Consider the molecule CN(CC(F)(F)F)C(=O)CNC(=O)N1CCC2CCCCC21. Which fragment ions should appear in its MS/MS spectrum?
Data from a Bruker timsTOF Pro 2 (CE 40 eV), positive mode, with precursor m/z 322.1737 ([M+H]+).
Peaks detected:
Product m/z;Intensity;annotation
67.0544;13;C5H7+
81.0700;4;C6H9+
95.0859;4;C7H11+
107.0860;5;C8H11+
109.1016;37;C8H13+
124.1125;5;C8H14N+
152.1077;100;
209.1293;2;C11H17N2O2+
CCS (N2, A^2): 173.6
